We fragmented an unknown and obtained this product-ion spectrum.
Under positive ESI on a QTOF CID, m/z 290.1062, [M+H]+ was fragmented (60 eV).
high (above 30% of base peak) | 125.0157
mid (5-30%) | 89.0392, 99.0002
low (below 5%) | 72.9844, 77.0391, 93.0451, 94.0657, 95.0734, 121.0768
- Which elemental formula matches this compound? C15H16ClN3O
- Top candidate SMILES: O=C(NCc1ccc(Cl)cc1)C1CCCc2[nH]ncc21
